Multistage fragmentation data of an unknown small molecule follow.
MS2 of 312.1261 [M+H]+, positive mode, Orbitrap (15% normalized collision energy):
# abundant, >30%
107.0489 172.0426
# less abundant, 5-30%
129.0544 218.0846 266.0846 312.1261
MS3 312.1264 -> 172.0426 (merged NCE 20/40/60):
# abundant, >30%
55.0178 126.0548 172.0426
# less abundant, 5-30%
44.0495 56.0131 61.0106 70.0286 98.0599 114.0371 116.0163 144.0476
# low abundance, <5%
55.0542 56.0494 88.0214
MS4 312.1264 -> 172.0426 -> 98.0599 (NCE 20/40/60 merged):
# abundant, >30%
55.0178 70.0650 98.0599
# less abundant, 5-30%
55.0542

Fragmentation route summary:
C15H22NO4S+ -(C8H12O2)-> C7H10NO2S+ -(C2H2OS)-> C5H8NO+
Question: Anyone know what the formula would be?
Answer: C15H21NO4S
Question: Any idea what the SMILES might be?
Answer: C(CC(=O)N1CCSC(c2ccco2)CC1)C(=O)OCC
